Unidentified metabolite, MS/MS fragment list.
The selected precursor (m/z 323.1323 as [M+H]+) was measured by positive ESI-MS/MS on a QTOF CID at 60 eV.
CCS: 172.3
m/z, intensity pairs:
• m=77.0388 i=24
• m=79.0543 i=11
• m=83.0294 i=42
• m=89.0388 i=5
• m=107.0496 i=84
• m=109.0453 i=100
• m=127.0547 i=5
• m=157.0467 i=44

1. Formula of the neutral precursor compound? C15H16F2N4O2
2. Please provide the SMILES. CNC(=O)c1ccc(N(C)Cc2cccc(OC(F)F)c2)nn1
